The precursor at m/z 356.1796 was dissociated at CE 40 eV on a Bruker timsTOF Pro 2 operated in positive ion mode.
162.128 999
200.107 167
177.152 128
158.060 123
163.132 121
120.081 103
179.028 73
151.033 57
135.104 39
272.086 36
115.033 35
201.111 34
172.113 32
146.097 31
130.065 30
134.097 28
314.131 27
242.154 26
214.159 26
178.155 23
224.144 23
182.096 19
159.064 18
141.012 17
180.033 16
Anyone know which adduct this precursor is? [M+H]+. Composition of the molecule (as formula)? C20H25N3OS. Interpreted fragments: 179.028 C8H7N2OS+, 177.152 C12H19N+, 162.128 C11H16N+. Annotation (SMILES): Cc1csc2nc(CNc3ccc(C(C)C)cc3C(C)C)cc(=O)n12.
